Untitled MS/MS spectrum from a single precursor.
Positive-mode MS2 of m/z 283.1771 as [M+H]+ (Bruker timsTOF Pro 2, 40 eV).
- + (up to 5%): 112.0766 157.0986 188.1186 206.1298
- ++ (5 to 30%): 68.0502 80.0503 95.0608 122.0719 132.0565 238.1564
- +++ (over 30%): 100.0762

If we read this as [M+H]+, the neutral should be 283.1771 - 1.0073 = 282.1698 Da.
formula_candidates=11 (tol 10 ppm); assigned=C13H22N4O3; error=+2.2 ppm; rdbe=5
Major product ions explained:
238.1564 C12H20N3O2+, loss of formamide (or NH3 + CO) (CH3NO)
132.0565 C7H6N3+, loss of C6H17NO3
122.0719 C6H8N3+, loss of C7H15NO3
112.0766 C6H10NO+, loss of C7H13N3O2
100.0762 C5H10NO+, loss of C8H13N3O2
95.0608 C5H7N2+, loss of C8H16N2O3
80.0503 C5H6N+, loss of C8H17N3O3
68.0502 C4H6N+, loss of C9H17N3O3
Substructures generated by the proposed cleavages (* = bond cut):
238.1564 *C1CC(OC)CN1Cc1noc(C(C)(C)C)n1
112.0766 *CN1CC(OC)CC1*
100.0762 *C1CC(OC)CN1*
Taken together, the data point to COC1CC(C(N)=O)N(Cc2noc(C(C)(C)C)n2)C1 (C13H22N4O3).
